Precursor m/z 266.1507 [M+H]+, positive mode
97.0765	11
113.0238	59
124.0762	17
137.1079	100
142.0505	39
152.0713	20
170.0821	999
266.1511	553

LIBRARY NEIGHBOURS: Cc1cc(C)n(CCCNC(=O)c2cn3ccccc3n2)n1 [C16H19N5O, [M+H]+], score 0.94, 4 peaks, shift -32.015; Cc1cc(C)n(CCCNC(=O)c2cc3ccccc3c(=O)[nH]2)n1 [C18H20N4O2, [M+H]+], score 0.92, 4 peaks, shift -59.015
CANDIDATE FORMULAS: C13H19N3O3 (+2.9 ppm), C11H21F2N3S (+3.8 ppm), C7H20N7O2P (+6.8 ppm), C10H23N3O3S (-9.8 ppm); 11 CHNOPSFCl formulas within 10 ppm
FORMULA: C13H19N3O3
FRAGMENTS: 170.0821 C8H12NO3+, 142.0505 C6H8NO3+, 137.1079 C8H13N2+, 113.0238 C5H5O3+
GROUPS: carboxylic acid, amide, pyrazole
SMILES: Cc1cc(C)n(CCCNC(=O)C2CC2C(=O)O)n1
NAME: 2-{[3-(3,5-dimethyl-1H-pyrazol-1-yl)propyl]carbamoyl}cyclopropane-1-carboxylic acid
INSTRUMENT: Bruker timsTOF Pro 2
COLLISION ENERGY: 20 eV
CCS: 165.0
